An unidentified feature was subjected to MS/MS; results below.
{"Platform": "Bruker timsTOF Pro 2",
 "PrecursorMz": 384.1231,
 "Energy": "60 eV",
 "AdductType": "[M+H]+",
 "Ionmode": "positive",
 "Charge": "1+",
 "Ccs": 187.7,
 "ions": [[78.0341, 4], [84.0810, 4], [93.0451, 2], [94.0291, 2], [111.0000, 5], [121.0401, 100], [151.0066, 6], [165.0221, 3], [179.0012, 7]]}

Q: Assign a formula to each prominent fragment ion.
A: 179.0012 C8H4ClN2O+, 151.0066 C7H4ClN2+, 121.0401 C6H5N2O+, 111.0000 C6H4Cl+, 78.0341 C5H4N+
Q: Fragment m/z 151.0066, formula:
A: C7H4ClN2+
Q: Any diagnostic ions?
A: 84.0810 = tetrahydropyridinium (piperidine type)
Q: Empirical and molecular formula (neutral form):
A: C19H18ClN5O2
Q: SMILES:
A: O=C(Nc1cccnc1)N1CCCC(c2nc(-c3ccc(Cl)cc3)no2)C1
